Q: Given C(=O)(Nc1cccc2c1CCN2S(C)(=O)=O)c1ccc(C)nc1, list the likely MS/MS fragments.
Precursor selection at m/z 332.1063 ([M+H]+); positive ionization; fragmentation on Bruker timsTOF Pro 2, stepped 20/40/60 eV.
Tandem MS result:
     mass    height assignment
  93.0581        10    C6H7N+
 120.0451         8   C7H6NO+
 183.0922         9 C12H11N2+
 197.1084        38 C13H13N2+
 208.0978         7
 209.1028        10
 210.1033        22 C13H12N3+
 224.1191        68 C14H14N3+
 226.1106        10 C14H14N2O+
 252.1141        30 C15H14N3O+
 253.1213        73 C15H15N3O+
 332.1066       100 C16H18N3O3S+
